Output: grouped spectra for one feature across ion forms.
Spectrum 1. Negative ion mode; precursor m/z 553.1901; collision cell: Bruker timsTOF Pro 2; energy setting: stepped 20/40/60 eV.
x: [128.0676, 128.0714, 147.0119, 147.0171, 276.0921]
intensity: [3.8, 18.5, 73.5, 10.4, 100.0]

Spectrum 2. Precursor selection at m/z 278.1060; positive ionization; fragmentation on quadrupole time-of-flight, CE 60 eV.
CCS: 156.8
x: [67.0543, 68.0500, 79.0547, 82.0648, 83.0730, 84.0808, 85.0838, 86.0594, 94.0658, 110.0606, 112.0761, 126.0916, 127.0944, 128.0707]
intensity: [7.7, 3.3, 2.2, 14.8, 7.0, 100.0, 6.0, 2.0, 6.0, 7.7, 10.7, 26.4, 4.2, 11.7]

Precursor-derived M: 277.0987 from 553.1901 as [2M-H]-; 277.0987 from 278.1060 as [M+H]+.
Formula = C11H19NO5S
Fragments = from the [2M-H]- precursor, 276.0921 C11H18NO5S-; 147.0119 C5H7O3S-; 128.0714 C6H10NO2-
Name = 1-[2-(propane-2-sulfonyl)acetyl]piperidine-3-carboxylic acid
Smiles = CC(C)S(=O)(=O)CC(=O)N1CCCC(C(=O)O)C1
